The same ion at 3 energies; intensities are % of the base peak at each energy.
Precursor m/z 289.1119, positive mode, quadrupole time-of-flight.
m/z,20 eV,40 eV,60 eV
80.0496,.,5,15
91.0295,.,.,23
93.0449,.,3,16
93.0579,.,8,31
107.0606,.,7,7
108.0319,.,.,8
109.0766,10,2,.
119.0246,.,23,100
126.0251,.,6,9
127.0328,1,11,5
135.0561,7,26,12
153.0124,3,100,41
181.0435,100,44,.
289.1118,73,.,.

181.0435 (C8H9N2OS+) dominates at low energy and 119.0246 (C6H3N2O+) at high energy.
1. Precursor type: [M+H]+
2. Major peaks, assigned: 181.0435 C8H9N2OS+, 153.0124 C6H5N2OS+, 135.0561 C7H7N2O+, 127.0328 C5H7N2S+, 119.0246 C6H3N2O+, 93.0579 C6H7N+, 93.0449 C5H5N2+, 91.0295 C5H3N2+
3. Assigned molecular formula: C14H16N4OS
4. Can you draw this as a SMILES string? CCSc1ccc(NC(=O)NCc2ccncc2)cn1
5. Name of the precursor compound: 3-[6-(ethylsulfanyl)pyridin-3-yl]-1-[(pyridin-4-yl)methyl]urea
